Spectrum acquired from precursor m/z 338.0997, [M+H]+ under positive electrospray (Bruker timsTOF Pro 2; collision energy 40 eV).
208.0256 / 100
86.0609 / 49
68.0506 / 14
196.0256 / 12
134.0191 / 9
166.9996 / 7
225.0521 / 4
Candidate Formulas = C15H19N3O2S2 (+1.6 ppm), C14H21ClFNO3S (+2.8 ppm), C11H20Cl2F3N3O (-3.3 ppm); 82 CHNOPSFCl formulas within 10 ppm
Formula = C15H19N3O2S2
Fragments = 225.0521 C10H13N2S2+, 208.0256 C10H10NS2+, 196.0256 C9H10NS2+, 86.0609 C4H8NO+, 68.0506 C4H6N+
Smiles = c1(-c2csc(C)n2)ccc(CCNC(=O)C2CC(O)CN2)s1
